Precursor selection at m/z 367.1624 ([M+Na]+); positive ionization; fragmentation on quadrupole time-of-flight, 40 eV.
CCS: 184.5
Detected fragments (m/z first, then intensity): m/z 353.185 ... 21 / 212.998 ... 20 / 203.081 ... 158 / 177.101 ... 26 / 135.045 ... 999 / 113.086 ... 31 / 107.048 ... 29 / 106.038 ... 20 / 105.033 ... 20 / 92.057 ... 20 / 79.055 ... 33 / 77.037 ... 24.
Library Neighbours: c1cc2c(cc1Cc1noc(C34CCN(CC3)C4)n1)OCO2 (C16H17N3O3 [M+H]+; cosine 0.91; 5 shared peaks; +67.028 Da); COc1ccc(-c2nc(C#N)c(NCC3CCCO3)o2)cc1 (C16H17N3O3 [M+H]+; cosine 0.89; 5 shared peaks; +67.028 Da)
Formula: C19H24N2O4
Precursor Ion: C19H24N2NaO4+
Groups: amide; lactam; benzene ring
Name: 1-[1-(1,3-dioxaindan-5-yl)cyclohexanecarbonyl]-1,4-diazepan-5-one
Smiles: O=C1CCN(C(=O)C2(c3ccc4c(c3)OCO4)CCCCC2)CCN1
